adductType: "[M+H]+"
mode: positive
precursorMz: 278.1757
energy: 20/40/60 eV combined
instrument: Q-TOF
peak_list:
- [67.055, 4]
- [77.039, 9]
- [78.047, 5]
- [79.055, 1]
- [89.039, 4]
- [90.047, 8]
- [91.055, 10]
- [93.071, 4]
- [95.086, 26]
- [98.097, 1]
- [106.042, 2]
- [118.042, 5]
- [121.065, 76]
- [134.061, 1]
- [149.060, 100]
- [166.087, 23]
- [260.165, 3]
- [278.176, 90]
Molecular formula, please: C16H23NO3. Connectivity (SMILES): COC(=O)c1ccc(CNC2CCCC2(C)CO)cc1.
